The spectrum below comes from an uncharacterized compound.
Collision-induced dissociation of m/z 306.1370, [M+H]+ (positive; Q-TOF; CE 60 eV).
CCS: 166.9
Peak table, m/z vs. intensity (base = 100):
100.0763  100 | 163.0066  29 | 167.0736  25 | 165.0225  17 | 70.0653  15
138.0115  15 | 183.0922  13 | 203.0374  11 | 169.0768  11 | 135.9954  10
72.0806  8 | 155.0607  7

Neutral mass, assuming [M+H]+: 306.1370 - 1.0073 = 305.1297 Da.
Searched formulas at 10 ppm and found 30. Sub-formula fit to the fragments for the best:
C13H23NO5S +0.1 ppm, 91%
C16H20ClN3O +0.8 ppm, 100%
C15H20N3O2P +1.3 ppm, 100%
C14H16FN5O2 +3.0 ppm, 100%
Fragments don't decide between C16H20ClN3O and C15H20N3O2P here. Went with C16H20ClN3O (+0.8 ppm, RDBE 8).
Interpreting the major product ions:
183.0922 C12H11N2+, loss of C4H10ClNO
167.0736 C12H9N+, loss of C4H12ClN2O
165.0225 C8H6ClN2+, loss of C8H15NO
163.0066 C8H4ClN2+, loss of C8H17NO
138.0115 C7H5ClN+, loss of C9H16N2O
100.0763 C5H10NO+, loss of C11H11ClN2; methylene-morpholinium
70.0653 C4H8N+, loss of C12H13ClN2O; pyrrolinium (proline/pyrrolidine immonium)
Substructure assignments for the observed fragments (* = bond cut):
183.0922 *CC1CCN(c2ccc(*)cc2C#N)C1
138.0115 *c1ccc(Cl)cc1C#N
100.0763 *CN1CCOCC1
70.0653 *C1CCN(*)C1
Answer: C16H20ClN3O, C1COCCN1CC1CCN(c2ccc(Cl)cc2C#N)C1
